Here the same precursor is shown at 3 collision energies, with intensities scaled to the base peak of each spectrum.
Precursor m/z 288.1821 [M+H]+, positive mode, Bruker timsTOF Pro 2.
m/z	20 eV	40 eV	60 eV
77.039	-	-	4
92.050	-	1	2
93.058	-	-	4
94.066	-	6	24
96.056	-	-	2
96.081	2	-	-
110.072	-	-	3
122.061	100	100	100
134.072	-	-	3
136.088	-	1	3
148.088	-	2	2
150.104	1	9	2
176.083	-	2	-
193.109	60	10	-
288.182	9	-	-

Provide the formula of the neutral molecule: C15H21N5O
Molecular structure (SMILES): Cc1nc(C2CCCCN2C(=O)c2ccc(C)n2C)n[nH]1
